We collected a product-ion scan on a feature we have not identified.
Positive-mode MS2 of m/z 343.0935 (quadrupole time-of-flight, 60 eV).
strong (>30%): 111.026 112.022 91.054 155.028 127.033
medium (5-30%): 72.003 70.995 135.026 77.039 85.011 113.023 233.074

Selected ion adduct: [M+H]+. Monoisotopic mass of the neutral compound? 342.0861. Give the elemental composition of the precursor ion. C18H19N2OS2+. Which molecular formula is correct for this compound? C18H18N2OS2. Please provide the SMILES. Cc1ccsc1CNC(=O)c1sc(Cc2ccccc2)nc1C.
